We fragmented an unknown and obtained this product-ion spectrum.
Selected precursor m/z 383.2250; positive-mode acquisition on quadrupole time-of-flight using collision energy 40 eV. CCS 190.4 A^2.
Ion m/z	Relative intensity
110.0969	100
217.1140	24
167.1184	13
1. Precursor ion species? [M+H]+
2. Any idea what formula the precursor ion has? C22H28FN4O+
3. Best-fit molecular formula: C22H27FN4O
4. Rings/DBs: 11
5. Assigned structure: CC1(C)CN(C(=O)C23CCCN2CCC3)C1c1nccn1-c1ccc(F)cc1
6. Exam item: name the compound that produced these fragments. 7a-{2-[1-(4-fluorophenyl)-1H-imidazol-2-yl]-3,3-dimethylazetidine-1-carbonyl}-hexahydro-1H-pyrrolizine
